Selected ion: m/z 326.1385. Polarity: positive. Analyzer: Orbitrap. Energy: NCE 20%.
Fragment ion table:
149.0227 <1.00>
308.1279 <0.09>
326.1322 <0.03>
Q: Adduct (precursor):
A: [M+H]+
Q: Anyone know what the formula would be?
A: C19H19NO4
Q: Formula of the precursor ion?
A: C19H20NO4+
Q: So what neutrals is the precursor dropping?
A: H2O (water) to 308.1279
Q: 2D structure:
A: O=C(NCC(O)(c1ccccc1)C1CC1)c1ccc2c(c1)OCO2
